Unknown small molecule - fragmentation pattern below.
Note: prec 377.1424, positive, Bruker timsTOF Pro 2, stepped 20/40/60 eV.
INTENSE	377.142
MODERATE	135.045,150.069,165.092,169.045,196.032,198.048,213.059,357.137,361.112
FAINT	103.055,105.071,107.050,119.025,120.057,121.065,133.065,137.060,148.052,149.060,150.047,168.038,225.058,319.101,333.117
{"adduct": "[M+H]+", "formula": "C18H18F2N4O3", "smiles": "COc1ccc(CCNC(=O)c2ccc3nnc(C(F)F)n3c2)cc1OC"}
